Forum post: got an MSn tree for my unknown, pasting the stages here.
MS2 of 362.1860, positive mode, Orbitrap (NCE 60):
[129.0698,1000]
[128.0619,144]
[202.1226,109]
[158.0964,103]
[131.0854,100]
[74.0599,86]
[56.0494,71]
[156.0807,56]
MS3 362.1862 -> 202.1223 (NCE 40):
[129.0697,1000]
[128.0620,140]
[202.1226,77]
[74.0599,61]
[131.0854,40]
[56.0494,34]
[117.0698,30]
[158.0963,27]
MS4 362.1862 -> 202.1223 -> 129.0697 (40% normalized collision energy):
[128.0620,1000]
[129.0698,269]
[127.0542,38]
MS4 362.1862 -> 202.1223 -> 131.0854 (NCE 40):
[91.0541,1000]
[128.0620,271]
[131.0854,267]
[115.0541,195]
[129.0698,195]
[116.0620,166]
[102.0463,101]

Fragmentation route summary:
C22H24N3O2+ -(C9H8N2O)-> C13H16NO+ -(C3H7NO)-> C10H9+
C22H24N3O2+ -(C9H8N2O)-> C13H16NO+ -(C3H5NO)-> C10H11+
1. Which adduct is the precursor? [M+H]+
2. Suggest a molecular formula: C22H23N3O2
3. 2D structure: Cc1ccccc1-c1noc(CN2CCOC3(CCc4ccccc43)C2)n1
